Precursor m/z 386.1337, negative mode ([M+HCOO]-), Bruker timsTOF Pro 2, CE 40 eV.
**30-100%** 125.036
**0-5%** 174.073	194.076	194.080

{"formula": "C16H18F3N3O2", "precursor_ion": "C17H19F3N3O4-", "fragments": "125.036 C5H5N2O2-", "smiles": "NC(=O)NC1(C(=O)N(Cc2ccc(C(F)(F)F)cc2)C2CC2)CC1", "name": "1-(carbamoylamino)-N-cyclopropyl-N-{[4-(trifluoromethyl)phenyl]methyl}cyclopropane-1-carboxamide"}
